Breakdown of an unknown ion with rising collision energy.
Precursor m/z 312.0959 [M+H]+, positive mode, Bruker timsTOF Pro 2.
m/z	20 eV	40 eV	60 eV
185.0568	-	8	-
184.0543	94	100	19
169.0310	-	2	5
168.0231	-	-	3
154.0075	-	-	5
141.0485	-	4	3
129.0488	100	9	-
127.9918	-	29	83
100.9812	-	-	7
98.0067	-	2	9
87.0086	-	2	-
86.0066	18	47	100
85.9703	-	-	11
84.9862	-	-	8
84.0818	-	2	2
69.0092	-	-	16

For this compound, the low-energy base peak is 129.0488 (C5H9N2S+) and the high-energy base peak is 86.0066 (C3H4NS+).
1. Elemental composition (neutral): C12H17N5OS2
2. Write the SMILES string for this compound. CN(Cc1nccs1)C(=O)Nc1nnc(C(C)(C)C)s1
